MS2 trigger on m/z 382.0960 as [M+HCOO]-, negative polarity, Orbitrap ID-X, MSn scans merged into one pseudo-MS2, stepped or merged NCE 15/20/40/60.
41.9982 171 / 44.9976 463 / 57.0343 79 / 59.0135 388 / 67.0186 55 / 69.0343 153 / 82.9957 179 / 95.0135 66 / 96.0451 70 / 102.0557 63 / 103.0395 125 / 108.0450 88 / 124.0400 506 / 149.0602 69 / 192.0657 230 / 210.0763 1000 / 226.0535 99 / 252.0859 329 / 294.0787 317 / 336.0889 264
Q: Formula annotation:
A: C16H19NO5S
Q: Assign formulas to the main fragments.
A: 336.0889 C16H18NO5S-; 210.0763 C10H12NO4-; 192.0657 C10H10NO3-; 124.0400 C6H6NO2-; 82.9957 C4H3S-; 59.0135 C2H3O2-; 44.9976 CHO2-; 41.9982 CNO-
Q: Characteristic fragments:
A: 59.0135 = acetate or sugar cross-ring ion; 41.9982 = cyanate
Q: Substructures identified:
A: ester; amide; alcohol; furan; thiophene
Q: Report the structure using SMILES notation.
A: CC(=O)OC(C)(C)C(=O)NCC(O)(c1ccco1)c1cccs1
